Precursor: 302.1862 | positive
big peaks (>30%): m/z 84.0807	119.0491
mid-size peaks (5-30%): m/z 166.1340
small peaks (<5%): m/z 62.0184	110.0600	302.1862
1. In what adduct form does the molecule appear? [M+H]+
2. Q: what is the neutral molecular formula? C17H23N3O2
3. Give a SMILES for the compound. Cc1ccc(C(=O)N2CCN(C(=O)CN3CCCC3)C2)cc1
4. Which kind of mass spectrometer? Orbitrap ID-X
5. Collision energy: 30% (normalized)
